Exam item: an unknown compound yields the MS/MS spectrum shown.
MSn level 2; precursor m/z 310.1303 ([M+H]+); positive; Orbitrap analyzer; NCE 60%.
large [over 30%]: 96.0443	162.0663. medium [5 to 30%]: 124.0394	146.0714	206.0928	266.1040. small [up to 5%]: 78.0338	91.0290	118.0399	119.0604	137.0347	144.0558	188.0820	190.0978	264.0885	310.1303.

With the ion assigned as [M+H]+, the free molecule has mass 310.1303 - 1.0073 = 309.1230.
Candidates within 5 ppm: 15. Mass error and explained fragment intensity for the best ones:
C16H15N5O2 +1.5 ppm, 100%
C13H16FN5O3 -2.2 ppm, 100%
C14H20N3O3P -3.9 ppm, 100%
C15H20ClN3O2 -4.5 ppm, 93%
Equal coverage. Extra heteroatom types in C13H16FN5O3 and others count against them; C16H15N5O2 stands (+1.5 ppm, RDBE 12).
Subformula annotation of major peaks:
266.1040 C14H12N5O+, loss of C2H4O
78.0338 C5H4N+, loss of C11H12N4O2
Proposed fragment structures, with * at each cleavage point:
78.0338 *c1ccccn1
We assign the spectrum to 4-{4-[5-(PYRIDIN-2-YL)-1,2,4-OXADIAZOL-3-YL]PYRIDIN-2-YL}MORPHOLINE, formula C16H15N5O2, SMILES n1c(-c2ccnc(N3CCOCC3)c2)noc1-c1ccccn1.
